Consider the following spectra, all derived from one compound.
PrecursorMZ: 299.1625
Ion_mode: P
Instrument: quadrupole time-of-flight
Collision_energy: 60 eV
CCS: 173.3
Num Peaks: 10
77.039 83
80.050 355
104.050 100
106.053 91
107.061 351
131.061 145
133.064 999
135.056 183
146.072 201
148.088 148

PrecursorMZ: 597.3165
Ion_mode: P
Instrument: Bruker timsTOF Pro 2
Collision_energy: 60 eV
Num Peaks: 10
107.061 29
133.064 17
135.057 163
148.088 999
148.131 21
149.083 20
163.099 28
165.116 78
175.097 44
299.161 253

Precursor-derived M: 298.1552 from 299.1625 as [M+H]+; 298.1546 from 597.3165 as [2M+H]+.
formula: C15H18N6O
fragments: from the [M+H]+ precursor, 148.088 C8H10N3+; 146.072 C8H8N3+; 135.056 C7H7N2O+; 107.061 C6H7N2+; 80.050 C5H6N+
smiles: Cc1ncc(C(=O)N2CCCC2c2ccc(N)nn2)c(C)n1
name: 6-[1-(2,4-dimethylpyrimidine-5-carbonyl)pyrrolidin-2-yl]pyridazin-3-amine
